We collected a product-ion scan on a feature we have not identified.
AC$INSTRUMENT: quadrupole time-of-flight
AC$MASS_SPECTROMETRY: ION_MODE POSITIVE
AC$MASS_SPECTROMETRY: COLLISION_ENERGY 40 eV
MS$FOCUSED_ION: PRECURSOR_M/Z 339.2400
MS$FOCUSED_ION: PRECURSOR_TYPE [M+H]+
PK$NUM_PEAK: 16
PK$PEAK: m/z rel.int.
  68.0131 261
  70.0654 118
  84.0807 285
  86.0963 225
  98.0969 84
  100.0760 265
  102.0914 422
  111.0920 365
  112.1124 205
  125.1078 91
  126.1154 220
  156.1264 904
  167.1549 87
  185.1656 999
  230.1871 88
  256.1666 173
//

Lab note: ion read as [M+H]+, so M = 339.2400 - 1.0073 = 338.2327 Da.
18 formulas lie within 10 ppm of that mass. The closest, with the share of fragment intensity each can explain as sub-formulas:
C10H30N10OS +0.7 ppm, 95%
C17H30N4O3 +2.8 ppm, 100%
C11H31N8O2P +5.8 ppm, 95%
C10H27FN10O2 +7.3 ppm, 91%
C22H30N2O -9.1 ppm, 95%
The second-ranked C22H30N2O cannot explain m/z 230.1871, whereas C17H30N4O3 assigns it as C11H24N3O2+.
Top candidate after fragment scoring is C17H30N4O3 at +2.8 ppm with RDBE 5.
Sub-formulas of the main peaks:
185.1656 C10H21N2O+, loss of C7H10N2O2
156.1264 C8H16N2O+, loss of C9H15N2O2
111.0920 C6H11N2+, loss of C11H20N2O3
102.0914 C5H12NO+, loss of C12H19N3O2
100.0760 C5H10NO+, loss of C12H21N3O2
84.0807 C5H10N+, loss of C12H21N3O3
68.0131 C3H2NO+, loss of C14H29N3O2
Spectrum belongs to 2-[3-ethyl-4-(2-hydroxypropyl)piperazin-1-yl]-N-[3-(propan-2-yl)-1,2-oxazol-5-yl]acetamide (C17H30N4O3); structure given as CCC1CN(CC(=O)Nc2cc(C(C)C)no2)CCN1CC(C)O.
